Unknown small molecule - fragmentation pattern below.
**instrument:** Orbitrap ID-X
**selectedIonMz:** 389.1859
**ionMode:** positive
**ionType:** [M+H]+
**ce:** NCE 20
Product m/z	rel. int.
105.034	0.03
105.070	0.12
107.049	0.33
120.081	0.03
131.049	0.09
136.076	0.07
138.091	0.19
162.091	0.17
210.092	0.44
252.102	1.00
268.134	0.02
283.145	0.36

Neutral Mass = 388.1787
Precursor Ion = C24H25N2O3+
Fragments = 283.145 C17H19N2O2+, 252.102 C16H14NO2+, 210.092 C14H12NO+
Diagnostic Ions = 107.049 = hydroxybenzyl
Formula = C24H24N2O3
Rdbe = 14
Groups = amide, phenol, benzene ring
Smiles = CN(Cc1ccc(O)cc1)C(=O)CC(NC(=O)c1ccccc1)c1ccccc1
